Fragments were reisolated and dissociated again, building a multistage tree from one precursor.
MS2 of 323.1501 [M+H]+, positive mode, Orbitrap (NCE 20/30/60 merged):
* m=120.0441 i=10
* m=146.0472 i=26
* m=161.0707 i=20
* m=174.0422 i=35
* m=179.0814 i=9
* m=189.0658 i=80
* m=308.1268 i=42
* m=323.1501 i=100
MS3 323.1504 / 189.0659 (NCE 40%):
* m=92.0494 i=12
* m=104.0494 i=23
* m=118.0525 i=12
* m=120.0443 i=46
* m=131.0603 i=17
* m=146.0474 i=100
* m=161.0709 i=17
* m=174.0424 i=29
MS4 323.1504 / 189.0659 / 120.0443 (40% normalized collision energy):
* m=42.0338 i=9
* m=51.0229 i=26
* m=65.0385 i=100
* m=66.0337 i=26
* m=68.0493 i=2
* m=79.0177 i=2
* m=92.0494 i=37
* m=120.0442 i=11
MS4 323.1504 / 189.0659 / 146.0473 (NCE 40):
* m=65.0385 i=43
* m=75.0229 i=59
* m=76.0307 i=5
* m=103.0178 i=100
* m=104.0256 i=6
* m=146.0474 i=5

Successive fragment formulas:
C18H19N4O2+, minus C8H10N2 gives C10H9N2O2+, minus C2H3O gives C8H6N2O+
{"formula": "C18H18N4O2", "smiles": "n1(C)nc2cc(C(=O)N3CCCc4cnccc43)ccc2c1OC"}
